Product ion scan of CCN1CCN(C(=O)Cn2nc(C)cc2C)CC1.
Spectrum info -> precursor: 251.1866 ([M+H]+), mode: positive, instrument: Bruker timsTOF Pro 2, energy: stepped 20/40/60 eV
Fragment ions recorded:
79.055 = 39
80.050 = 26
82.066 = 62
84.082 = 20
100.076 = 29
109.077 = 1000
113.108 = 28
115.124 = 518
125.108 = 31
137.072 = 514
180.114 = 137
208.145 = 36
233.177 = 105
251.188 = 988
